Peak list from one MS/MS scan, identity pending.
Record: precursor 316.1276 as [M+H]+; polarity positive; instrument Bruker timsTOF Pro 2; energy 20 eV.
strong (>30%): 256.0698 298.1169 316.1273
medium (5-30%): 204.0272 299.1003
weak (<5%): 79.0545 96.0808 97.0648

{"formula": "C14H16F3N3O2", "smiles": "NC12CCC1CN(C(=O)c1cccn(CC(F)(F)F)c1=O)C2"}
